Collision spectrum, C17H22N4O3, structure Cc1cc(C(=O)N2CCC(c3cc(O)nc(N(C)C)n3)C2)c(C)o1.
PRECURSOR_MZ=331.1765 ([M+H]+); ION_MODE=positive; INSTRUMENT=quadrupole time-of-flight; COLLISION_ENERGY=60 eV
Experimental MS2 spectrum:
[
123.045 : 100% (C7H7O2+)
95.049 : 6% (C6H7O+)
81.034 : 21% (C5H5O+)
]
Ion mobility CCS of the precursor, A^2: 177.2
